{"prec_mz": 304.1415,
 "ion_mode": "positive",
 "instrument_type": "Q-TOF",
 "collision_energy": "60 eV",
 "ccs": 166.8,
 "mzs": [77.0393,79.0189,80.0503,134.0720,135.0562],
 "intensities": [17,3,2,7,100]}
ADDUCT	[M+H]+
FORMULA	C14H17N5O3
SMILES	O=C(NC1COCC1Oc1cn[nH]c1)c1cc2n(n1)CCC2
